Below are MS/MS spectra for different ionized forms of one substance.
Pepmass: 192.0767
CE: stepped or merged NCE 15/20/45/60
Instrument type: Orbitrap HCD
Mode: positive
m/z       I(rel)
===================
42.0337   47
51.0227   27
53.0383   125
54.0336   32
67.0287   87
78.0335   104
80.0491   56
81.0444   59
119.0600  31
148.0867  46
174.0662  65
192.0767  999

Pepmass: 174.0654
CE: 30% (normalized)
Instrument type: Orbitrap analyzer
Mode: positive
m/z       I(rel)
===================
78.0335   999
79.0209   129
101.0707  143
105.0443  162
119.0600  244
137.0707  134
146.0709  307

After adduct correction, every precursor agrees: 191.0694 from 192.0767 as [M+H]+; 191.0687 from 174.0654 as [M+H-H2O]+.
1. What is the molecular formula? C9H9N3O2
2. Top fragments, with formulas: from the [M+H-H2O]+ precursor, 146.0709 C8H8N3+
3. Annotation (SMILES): Cc1cc(C)n2nc(C(=O)O)cc2n1
